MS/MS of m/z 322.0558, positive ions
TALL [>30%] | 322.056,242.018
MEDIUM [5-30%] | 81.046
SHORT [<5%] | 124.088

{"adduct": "[M+H]+", "formula": "C14H16BrN3O", "fragments": "242.018 C10H13BrNO+; 81.046 C4H5N2+", "smiles": "Brc1ccccc1C1CN(Cc2c[nH]cn2)CCO1", "name": "2-(2-bromophenyl)-4-[(1H-imidazol-4-yl)methyl]morpholine", "instrument": "Bruker timsTOF Pro 2", "collision_energy": "20 eV", "ccs": "163.6"}
